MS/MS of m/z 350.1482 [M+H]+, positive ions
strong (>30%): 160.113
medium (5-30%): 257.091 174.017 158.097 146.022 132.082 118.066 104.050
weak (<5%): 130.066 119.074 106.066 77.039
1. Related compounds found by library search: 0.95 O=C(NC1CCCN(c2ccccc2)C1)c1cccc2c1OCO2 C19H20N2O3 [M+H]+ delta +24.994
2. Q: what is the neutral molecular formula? C18H18F3N3O
3. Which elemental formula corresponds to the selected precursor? C18H19F3N3O+
4. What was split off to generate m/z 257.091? C6H7N
5. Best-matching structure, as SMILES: O=C(NC1CCCN(c2ccccc2)C1)c1ccncc1C(F)(F)F
6. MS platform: Bruker timsTOF Pro 2
7. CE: 40 eV
8. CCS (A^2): 181.4
